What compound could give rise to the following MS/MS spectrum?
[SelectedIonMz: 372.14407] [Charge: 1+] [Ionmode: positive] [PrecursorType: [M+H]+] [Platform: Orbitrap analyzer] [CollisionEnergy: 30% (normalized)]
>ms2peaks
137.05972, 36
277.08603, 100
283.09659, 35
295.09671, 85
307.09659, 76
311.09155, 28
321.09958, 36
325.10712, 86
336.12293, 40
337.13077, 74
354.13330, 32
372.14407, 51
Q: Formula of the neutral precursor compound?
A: C20H21NO6
Q: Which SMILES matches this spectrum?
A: COc1cc2c(cc1O)C1(Cc3ccc4c(c3C1O)OCO4)[N+](C)([O-])CC2
Q: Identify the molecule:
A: Fumaritine N-oxide
